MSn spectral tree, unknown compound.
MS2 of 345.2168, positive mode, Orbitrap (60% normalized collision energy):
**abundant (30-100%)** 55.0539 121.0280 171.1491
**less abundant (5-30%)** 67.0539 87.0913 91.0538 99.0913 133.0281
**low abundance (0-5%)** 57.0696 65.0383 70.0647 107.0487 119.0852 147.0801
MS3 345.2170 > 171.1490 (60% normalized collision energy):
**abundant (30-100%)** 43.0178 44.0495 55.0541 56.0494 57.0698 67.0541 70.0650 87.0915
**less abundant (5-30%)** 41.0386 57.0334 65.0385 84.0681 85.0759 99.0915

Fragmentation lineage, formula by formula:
C20H29N2O3+ -(C11H10O2)-> C9H19N2O+
What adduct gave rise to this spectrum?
[M+H]+
What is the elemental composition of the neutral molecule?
C20H28N2O3
Q: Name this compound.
1-[2-(cyclopropylmethoxy)benzoyl]-4-(oxan-4-yl)piperazine
Best-matching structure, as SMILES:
O=C(c1ccccc1OCC1CC1)N1CCN(C2CCOCC2)CC1
